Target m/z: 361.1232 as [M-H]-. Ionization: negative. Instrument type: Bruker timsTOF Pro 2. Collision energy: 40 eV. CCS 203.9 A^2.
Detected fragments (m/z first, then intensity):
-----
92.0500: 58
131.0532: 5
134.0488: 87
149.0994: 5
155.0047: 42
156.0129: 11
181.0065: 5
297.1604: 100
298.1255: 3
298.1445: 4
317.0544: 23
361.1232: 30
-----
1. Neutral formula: C18H22N2O4S
2. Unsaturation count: 9
3. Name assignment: N-[(2-methyl-4-propoxyphenyl)methyl]-4-sulfamoylbenzamide
4. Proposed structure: CCCOc1ccc(CNC(=O)c2ccc(S(N)(=O)=O)cc2)c(C)c1
